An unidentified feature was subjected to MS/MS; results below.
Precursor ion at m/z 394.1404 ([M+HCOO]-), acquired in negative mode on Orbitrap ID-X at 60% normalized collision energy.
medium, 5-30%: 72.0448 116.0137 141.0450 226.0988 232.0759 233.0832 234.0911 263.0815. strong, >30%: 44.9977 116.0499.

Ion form [M+HCOO]-; neutral M computed as 394.1404 - 44.9982 = 349.1422.
With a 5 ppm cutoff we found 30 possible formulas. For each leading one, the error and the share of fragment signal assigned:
C12H23N5O5S +0.6 ppm, 92%
C20H19N3O3 -1.3 ppm, 100%
C14H20N7O2P +1.7 ppm, 100%
C13H16FN9O2 +3.1 ppm, 100%
C13H19N9OS -3.2 ppm, 100%
Parsimony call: C20H19N3O3 (-1.3 ppm, RDBE 13) beats C14H20N7O2P, which covers the fragments equally but needs more heteroatom kinds.
Main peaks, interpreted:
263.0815 C16H11N2O2-, loss of C5H9NO3
234.0911 C16H12NO-, loss of C5H8N2O4
232.0759 C16H10NO-, loss of C5H10N2O4
141.0450 C9H5N2-, loss of C12H15NO5
116.0499 C8H6N-, loss of C13H14N2O5
72.0448 C3H6NO-, loss of C18H14N2O4
44.9977 CHO2-, loss of C20H19N3O3
Fragment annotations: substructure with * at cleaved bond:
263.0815 *NC(c1ccc2c(c1)OCO2)c1[nH]c2ccccc2c1*
116.0499 *c1[nH]c2ccccc2c1*
72.0448 *C(*)C(=O)NC
Identified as CNC(=O)C1Cc2c([nH]c3ccccc23)C(c2ccc3c(c2)OCO3)N1 (molecular formula C20H19N3O3).
